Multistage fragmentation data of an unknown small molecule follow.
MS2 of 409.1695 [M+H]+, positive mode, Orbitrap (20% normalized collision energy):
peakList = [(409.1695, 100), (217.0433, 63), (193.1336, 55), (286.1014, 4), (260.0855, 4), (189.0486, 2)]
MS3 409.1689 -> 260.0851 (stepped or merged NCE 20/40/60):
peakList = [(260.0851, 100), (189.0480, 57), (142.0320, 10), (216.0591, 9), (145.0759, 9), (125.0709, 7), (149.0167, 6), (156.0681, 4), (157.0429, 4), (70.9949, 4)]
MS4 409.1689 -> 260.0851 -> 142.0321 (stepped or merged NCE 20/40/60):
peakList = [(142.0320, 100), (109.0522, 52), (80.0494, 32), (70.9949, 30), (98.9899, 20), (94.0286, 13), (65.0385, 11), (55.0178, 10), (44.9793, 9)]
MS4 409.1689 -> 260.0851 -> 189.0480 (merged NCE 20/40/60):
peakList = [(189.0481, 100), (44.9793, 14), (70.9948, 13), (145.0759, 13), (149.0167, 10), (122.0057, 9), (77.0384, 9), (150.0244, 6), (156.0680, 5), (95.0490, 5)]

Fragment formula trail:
C22H25N4O2S+ -(C9H11NO)-> C13H14N3OS+ -(C3H5NO)-> C10H9N2S+
{"formula": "C22H24N4O2S", "smiles": "COc1ccccc1N1CCN(C(=O)Cc2csc(Nc3ccccc3)n2)CC1"}
